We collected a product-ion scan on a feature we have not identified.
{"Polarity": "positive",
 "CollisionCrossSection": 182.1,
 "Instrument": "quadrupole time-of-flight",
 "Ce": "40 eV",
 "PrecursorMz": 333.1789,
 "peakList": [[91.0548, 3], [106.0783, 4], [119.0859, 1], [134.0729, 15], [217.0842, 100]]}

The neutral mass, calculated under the [M+H]+ assumption, is 333.1789 - 1.0073 = 332.1716 Da.
Mass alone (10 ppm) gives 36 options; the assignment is C16H23F3N2O2, error +1.4 ppm, RDBE 5.
Given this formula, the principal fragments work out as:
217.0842 C11H12F3O+, loss of C5H12N2O
134.0729 C9H10O+, loss of C7H14F3N2O
106.0783 C8H10+, loss of C8H14F3N2O2
Assign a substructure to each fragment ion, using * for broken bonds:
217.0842 *Cc1cc(C)c(OCC(F)(F)F)c(C)c1
106.0783 *c1cc(C)c(*)c(C)c1
So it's Cc1cc(CN(C)C(=O)C(C)(C)N)cc(C)c1OCC(F)(F)F, which fits C16H23F3N2O2.
Alternative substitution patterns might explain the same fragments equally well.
